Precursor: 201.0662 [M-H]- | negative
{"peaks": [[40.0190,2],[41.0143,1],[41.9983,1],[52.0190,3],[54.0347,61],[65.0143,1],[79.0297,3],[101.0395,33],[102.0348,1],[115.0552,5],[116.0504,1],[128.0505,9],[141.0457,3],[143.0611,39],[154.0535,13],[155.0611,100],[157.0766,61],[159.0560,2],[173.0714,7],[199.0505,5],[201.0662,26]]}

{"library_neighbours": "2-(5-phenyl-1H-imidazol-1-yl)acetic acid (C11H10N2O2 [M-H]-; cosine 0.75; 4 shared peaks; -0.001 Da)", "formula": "C11H10N2O2", "smiles": "O=C(O)Cn1ccc(-c2ccccc2)n1", "instrument": "Orbitrap ID-X, MSn scans merged into one pseudo-MS2", "collision_energy": "NCE 15/20/40/60 merged"}
